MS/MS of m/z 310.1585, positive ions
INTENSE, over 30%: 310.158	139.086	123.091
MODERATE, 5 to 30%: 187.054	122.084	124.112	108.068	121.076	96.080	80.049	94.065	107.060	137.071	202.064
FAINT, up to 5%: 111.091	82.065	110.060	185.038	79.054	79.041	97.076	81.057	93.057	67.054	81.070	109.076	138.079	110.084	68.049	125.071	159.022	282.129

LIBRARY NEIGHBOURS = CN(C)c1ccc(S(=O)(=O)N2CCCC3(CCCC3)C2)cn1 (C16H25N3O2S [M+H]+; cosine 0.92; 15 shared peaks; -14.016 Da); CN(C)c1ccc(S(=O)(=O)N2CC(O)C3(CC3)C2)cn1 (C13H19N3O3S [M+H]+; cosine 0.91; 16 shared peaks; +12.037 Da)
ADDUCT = [M+H]+
FORMULA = C15H23N3O2S
SMILES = CN(C)c1ccc(S(=O)(=O)N2CCCC2C2CCC2)cn1
NAME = 5-[(2-cyclobutylpyrrolidin-1-yl)sulfonyl]-N,N-dimethylpyridin-2-amine
INSTRUMENT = Orbitrap ID-X
COLLISION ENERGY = NCE 20/45/60 merged
